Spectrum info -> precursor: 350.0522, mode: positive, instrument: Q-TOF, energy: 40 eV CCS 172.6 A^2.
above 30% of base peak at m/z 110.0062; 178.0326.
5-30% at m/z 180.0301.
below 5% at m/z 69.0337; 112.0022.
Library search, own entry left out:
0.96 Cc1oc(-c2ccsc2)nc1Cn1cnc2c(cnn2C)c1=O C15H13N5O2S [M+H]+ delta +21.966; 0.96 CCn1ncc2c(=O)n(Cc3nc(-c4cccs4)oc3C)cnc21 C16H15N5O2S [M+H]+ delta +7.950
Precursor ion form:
[M+H]+
Best-fit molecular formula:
C16H15NO4S2
Precursor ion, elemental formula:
C16H16NO4S2+
Interpreted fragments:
178.0326 C9H8NOS+
Anyone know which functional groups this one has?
sulfone; benzene ring; thiophene
Structure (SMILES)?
Cc1oc(-c2cccs2)nc1COc1cccc(S(C)(=O)=O)c1
